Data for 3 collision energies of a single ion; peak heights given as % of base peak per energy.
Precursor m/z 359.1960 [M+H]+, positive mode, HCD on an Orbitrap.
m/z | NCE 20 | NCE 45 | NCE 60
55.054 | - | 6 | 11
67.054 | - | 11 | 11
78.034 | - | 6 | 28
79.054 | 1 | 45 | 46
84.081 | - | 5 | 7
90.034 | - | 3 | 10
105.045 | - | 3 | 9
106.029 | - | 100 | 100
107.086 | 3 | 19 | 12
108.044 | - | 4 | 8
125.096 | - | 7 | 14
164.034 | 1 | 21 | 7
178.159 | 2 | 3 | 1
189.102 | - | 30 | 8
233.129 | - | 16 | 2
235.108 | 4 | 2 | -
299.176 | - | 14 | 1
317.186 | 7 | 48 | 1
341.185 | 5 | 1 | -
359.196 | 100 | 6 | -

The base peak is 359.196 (C20H27N2O4+) when the collision energy is low and 106.029 (C6H4NO+) when it is high.
Q: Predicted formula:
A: C20H26N2O4
Q: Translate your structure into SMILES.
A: COC(=O)c1ccnc(C(=O)N2CC(C)(C)OC3(CC4CCC3C4)C2)c1
